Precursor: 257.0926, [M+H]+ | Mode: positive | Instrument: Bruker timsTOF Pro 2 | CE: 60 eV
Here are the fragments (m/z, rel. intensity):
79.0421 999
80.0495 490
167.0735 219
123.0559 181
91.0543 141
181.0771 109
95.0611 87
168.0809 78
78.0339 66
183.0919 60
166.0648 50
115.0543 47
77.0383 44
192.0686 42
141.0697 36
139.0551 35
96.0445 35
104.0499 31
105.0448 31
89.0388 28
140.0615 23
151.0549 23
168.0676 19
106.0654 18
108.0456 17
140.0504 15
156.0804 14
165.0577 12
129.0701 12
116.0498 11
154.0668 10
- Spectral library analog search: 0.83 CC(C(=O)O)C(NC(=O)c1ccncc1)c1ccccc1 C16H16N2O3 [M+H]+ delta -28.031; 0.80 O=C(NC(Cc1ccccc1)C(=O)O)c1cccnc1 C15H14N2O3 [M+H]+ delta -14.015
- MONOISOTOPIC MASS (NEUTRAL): 256.0848
- Formula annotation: C14H12N2O3
- Proposed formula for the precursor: C14H13N2O3+
- Which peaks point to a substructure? 91.0543 = benzyl/tropylium, 77.0383 = phenyl
- Anyone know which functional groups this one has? carboxylic acid; amide; benzene ring; pyridine
- Which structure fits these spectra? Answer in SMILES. O=C(NC(C(=O)O)c1ccccc1)c1ccncc1
